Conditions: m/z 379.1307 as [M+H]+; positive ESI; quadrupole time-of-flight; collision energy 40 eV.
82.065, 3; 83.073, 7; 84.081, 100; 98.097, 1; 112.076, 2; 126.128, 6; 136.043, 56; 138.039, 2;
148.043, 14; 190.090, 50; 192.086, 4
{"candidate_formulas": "C11H17ClF2N10O (-2.4 ppm), C16H21F3N2O3S (+2.4 ppm), C16H24ClF5S (+7.1 ppm); 134 CHNOPSFCl formulas within 10 ppm", "formula": "C16H21F3N2O3S", "fragments": "190.090 C8H16NO2S+, 136.043 C4H10NO2S+, 84.081 C5H10N+", "diagnostic_ions": "84.081 = tetrahydropyridinium (piperidine type)", "smiles": "CCCS(=O)(=O)N1CCCC(C(=O)Nc2cccc(C(F)(F)F)c2)C1"}
